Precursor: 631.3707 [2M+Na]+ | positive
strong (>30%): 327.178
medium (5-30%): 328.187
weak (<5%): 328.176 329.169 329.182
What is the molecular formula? C16H24N4O2. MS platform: Bruker timsTOF Pro 2. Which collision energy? 40 eV. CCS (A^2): 249.8.
